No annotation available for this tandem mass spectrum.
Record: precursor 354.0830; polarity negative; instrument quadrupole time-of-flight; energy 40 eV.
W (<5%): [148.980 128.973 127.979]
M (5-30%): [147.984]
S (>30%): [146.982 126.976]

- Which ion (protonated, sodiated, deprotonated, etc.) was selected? [M-H]-
- Neutral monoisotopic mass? 355.0899
- What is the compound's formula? C16H16ClF2N3O2
- Deduced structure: Cc1nnc(CC2CCC(NC(=O)c3cc(F)c(Cl)cc3F)C2)o1
